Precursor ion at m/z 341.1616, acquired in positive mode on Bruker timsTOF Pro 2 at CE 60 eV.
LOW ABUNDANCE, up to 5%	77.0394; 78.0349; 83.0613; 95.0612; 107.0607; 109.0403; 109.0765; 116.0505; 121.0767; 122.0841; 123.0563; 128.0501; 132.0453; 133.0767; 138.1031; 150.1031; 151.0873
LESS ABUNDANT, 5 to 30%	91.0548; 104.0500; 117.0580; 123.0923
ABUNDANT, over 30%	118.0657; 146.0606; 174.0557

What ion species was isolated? [M+H]+
Formulas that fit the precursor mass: C13H23F3N4OS (-0.4 ppm), C18H20N4O3 (+2.3 ppm), C13H20F4N4O2 (+6.1 ppm), C15H26F2O4S (+6.9 ppm), C11H25FN6OS2 (+8.2 ppm); 48 CHNOPSFCl formulas within 10 ppm
Top-ranked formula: C18H20N4O3
Major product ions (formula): 174.0557 C10H8NO2+, 146.0606 C9H8NO+, 118.0657 C8H8N+, 117.0580 C8H7N+, 91.0548 C7H7+
Predicted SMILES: N(C(=O)c1ccc2c(c1)CCC(=O)N2)C1CCOC1c1nccn1C
Assigned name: N-[(2S,3S)-2-(1-methyl-1H-imidazol-2-yl)oxolan-3-yl]-2-oxo-1,2,3,4-tetrahydroquinoline-6-carboxamide
